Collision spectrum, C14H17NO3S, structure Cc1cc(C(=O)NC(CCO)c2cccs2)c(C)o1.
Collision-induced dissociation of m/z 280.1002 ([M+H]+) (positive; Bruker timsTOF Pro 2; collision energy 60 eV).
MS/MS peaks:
mass|rel_int|assignment
65.040|25|C5H5+
67.056|45|C5H7+
68.979|40|
77.040|270|C6H5+
78.048|65|C6H6+
79.054|51|C6H7+
85.011|63|C4H5S+
97.011|999|C5H5S+
111.027|934|C6H7S+
123.027|143|C7H7S+
123.044|179|C7H7O2+
Ion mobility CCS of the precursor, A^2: 236.7
